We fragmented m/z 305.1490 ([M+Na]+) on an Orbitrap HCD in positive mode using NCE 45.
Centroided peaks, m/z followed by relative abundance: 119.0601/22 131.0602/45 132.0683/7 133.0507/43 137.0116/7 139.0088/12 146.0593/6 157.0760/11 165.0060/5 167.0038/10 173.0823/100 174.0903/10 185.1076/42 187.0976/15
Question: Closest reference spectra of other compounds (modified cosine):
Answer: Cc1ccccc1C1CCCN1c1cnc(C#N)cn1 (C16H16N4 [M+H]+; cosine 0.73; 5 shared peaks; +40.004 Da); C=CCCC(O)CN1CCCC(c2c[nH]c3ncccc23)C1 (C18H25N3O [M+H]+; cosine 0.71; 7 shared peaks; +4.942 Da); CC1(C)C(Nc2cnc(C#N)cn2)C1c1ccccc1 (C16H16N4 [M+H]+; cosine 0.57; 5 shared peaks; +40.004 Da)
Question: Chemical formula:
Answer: C15H18N6
Question: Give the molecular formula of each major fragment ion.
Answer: 187.0976 C10H11N4+, 174.0903 C9H10N4+, 173.0823 C9H9N4+
Question: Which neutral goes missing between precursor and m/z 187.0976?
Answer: C5H7N2Na
Question: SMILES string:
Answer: CCC(CC)Nc1ccc2nnc(-c3ccccn3)n2n1
